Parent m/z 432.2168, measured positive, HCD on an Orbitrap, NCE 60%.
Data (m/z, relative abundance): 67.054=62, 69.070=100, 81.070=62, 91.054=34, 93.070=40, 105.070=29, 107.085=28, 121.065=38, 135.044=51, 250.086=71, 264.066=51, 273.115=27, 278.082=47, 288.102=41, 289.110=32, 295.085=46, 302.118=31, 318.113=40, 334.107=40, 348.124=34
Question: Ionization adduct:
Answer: [M+H-H2O]+
Question: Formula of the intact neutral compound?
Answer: C27H31NO5
Question: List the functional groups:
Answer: lactam, alcohol, methoxy, benzene ring, prenyl
Question: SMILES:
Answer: COc1ccc(C2(O)c3c(ccc4c3OC(C)(CCC=C(C)C)C=C4)NC(=O)C2OC)cc1
